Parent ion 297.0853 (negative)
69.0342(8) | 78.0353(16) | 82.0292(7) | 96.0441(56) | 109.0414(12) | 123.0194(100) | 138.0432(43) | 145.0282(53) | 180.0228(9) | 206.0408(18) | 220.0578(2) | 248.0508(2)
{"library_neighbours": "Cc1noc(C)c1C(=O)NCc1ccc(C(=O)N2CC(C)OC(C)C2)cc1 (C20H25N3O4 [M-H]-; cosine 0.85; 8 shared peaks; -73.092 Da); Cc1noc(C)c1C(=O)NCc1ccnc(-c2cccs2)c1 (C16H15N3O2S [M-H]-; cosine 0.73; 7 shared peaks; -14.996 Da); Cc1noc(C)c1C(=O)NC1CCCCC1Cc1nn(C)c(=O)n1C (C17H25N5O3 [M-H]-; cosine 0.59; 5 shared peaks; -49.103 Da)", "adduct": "[M-H]-", "neutral_mass": "298.0929", "formula": "C14H13F3N2O2", "smiles": "Cc1noc(C)c1C(=O)NCc1ccc(C(F)(F)F)cc1", "instrument": "Bruker timsTOF Pro 2", "collision_energy": "40 eV", "ccs": "176.4"}
